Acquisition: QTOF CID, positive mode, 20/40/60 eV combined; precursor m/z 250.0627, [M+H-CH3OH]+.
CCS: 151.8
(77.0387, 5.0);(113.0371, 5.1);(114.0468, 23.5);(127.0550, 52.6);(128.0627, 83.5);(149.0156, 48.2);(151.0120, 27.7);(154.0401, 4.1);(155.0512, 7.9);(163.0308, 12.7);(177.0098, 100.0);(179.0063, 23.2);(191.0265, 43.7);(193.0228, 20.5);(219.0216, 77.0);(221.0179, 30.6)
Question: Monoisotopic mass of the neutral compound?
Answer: 281.0819
Question: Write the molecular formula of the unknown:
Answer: C14H16ClNO3
Question: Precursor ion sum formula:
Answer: C13H13ClNO2+
Question: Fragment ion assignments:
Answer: 219.0216 C12H8ClO2+, 191.0265 C11H8ClO+, 177.0098 C10H6ClO+, 163.0308 C10H8Cl+, 149.0156 C9H6Cl+, 128.0627 C10H8+, 127.0550 C10H7+, 114.0468 C9H6+
Question: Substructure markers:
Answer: 77.0387 = phenyl
Question: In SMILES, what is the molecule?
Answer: COC(=O)C1CCC(=O)N(C)C1c1cccc(Cl)c1
